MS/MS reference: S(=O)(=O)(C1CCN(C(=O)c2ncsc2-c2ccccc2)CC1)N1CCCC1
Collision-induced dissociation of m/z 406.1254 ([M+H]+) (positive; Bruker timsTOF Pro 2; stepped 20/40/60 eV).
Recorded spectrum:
mz,intensity,formula
89.039,3,
133.011,15,
160.022,5,C9H6NS+
161.006,3,
188.017,100,C10H6NOS+
217.044,2,C11H9N2OS+
271.091,20,C15H15N2OS+
406.126,28,C19H24N3O3S2+
